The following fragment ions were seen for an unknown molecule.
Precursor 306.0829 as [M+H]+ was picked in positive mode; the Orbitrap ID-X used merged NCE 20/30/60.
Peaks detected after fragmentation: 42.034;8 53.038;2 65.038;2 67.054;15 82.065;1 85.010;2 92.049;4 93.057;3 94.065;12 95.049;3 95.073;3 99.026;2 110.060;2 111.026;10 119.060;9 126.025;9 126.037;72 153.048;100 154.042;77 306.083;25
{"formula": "C15H16ClN3S", "smiles": "CC(=NNc1nc2c(s1)CCCC2)c1ccc(Cl)cc1"}
